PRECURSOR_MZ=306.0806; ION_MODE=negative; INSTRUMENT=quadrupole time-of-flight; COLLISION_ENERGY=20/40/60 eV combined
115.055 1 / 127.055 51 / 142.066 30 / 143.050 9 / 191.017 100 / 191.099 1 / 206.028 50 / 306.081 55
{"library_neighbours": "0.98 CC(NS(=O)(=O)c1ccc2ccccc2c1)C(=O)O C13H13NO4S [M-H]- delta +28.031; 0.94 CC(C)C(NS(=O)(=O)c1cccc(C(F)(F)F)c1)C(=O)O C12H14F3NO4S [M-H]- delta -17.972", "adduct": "[M-H]-", "formula": "C15H17NO4S", "precursor_ion": "C15H16NO4S-", "fragments": "206.028 C10H8NO2S-; 191.017 C10H7O2S-; 127.055 C10H7-", "smiles": "O=C(O)C(NS(=O)(=O)c1ccc2ccccc2c1)C(C)C"}
